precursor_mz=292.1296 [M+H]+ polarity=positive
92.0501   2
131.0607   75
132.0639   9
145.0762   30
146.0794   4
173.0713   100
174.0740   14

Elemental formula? C14H17N3O4. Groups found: carboxylic acid, amide, alcohol, benzene ring, imidazole. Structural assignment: C(NC(=O)CCc1nc2ccccc2[nH]1)C(C)(O)C(=O)O. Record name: 3-[3-(1H-1,3-benzodiazol-2-yl)propanamido]-2-hydroxy-2-methylpropanoic acid. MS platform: Bruker timsTOF Pro 2. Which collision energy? 40 eV. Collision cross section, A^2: 168.1.
